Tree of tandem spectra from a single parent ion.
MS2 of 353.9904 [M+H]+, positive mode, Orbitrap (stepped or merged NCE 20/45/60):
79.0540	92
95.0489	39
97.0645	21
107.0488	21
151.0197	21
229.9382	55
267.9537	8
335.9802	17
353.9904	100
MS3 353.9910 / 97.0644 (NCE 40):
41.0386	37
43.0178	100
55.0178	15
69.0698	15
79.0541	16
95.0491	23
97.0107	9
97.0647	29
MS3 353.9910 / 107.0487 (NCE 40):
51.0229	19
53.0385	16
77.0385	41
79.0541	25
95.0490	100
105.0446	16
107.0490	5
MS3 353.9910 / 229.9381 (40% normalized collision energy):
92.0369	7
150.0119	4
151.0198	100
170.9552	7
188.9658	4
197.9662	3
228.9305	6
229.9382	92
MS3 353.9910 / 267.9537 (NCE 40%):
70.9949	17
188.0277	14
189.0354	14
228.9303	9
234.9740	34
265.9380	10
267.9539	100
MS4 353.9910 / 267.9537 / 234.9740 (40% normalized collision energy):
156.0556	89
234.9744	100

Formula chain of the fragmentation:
C13H13BrN3O2S+, minus C7H4BrN3OS gives C6H9O+
C13H13BrN3O2S+, minus C6H6BrN3OS gives C7H7O+
C13H13BrN3O2S+, minus C7H8O2 gives C6H5BrN3S+
C13H13BrN3O2S+, minus C4H6O2 gives C9H7BrN3S+, minus HS gives C9H6BrN3+
- Proposed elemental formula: C13H12BrN3O2S
- Putative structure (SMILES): c1(Br)cnc2nc(SCC3CC4(CC4)C(=O)O3)[nH]c2c1
